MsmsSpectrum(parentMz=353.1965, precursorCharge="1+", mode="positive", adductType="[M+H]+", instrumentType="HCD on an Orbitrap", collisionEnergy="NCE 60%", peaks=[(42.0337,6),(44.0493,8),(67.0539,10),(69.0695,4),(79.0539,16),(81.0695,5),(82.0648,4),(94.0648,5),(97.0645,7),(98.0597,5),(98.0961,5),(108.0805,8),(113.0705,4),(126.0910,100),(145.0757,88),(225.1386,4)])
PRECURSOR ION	C20H25N4O2+
FORMULA	C20H24N4O2
RDBE	11
SMILES	Cc1cc(CNC2CC(Cn3ccnc3-c3ccccc3)CC2O)no1
NAME	rac-(1R,2R)-2-{[(5-methyl-1,2-oxazol-3-yl)methyl]amino}-4-[(2-phenyl-1H-imidazol-1-yl)methyl]cyclopentan-1-ol
